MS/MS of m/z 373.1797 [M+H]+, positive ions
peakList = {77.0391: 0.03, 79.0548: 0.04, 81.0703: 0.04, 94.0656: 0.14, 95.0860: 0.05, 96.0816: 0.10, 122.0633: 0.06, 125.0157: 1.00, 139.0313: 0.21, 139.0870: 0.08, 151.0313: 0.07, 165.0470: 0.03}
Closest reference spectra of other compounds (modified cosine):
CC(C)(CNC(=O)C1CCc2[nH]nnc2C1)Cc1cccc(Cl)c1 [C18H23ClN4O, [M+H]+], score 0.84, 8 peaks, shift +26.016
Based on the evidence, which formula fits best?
C20H25ClN4O
Exercise: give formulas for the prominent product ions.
151.0313 C9H8Cl+, 139.0313 C8H8Cl+, 125.0157 C7H6Cl+
Which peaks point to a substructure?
125.0157 = chlorobenzyl; 77.0391 = phenyl
Structural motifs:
amide, benzene ring, aryl chloride
Candidate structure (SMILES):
O=C(NC(c1cccc(Cl)c1)C1CCCCC1)C1CCc2[nH]nnc2C1
Compound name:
N-[(3-chlorophenyl)(cyclohexyl)methyl]-4,5,6,7-tetrahydro-1H-1,2,3-benzotriazole-5-carboxamide
Instrument:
Bruker timsTOF Pro 2
Collision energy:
40 eV
CCS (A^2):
193.2
